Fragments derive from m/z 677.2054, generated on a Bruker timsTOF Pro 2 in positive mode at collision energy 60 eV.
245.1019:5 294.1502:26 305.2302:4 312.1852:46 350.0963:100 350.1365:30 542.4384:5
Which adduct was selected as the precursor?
[2M+Na]+
Molecular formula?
C16H16F3NO3
